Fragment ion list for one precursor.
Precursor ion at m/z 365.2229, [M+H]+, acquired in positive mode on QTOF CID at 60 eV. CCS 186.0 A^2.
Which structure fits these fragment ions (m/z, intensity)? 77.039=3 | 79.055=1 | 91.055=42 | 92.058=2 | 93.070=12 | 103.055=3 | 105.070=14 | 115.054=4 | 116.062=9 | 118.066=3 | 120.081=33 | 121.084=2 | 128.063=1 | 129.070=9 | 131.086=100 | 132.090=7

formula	C23H28N2O2
rdbe	11
groups	amide, tertiary amine, benzene ring, morpholine
smiles	O=C(NCc1ccccc1CN1CCOCC1)C1CCCc2ccccc21
name	N-({2-[(morpholin-4-yl)methyl]phenyl}methyl)-1,2,3,4-tetrahydronaphthalene-1-carboxamide
